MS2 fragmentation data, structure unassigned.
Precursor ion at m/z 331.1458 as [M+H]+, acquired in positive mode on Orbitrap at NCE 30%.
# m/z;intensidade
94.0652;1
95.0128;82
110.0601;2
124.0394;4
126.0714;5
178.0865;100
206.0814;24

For [M+H]+ the neutral molecule weighs 331.1458 - 1.0073 = 330.1385.
Formula: C18H19FN2O3, +1.7 ppm, RDBE 10 (one of 28 candidates at 5 ppm).
Fragment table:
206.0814 C11H12NO3+, loss of C7H8FN
178.0865 C10H12NO2+, loss of C8H8FNO
126.0714 C7H9FN+, loss of C11H11NO3
124.0394 C6H6NO2+, loss of C12H14FNO
95.0128 C5H3O2+, loss of C13H17FN2O
What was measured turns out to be CN(C(=O)C1CCN(C(=O)c2ccoc2)CC1)c1ccccc1F, i.e. C18H19FN2O3.
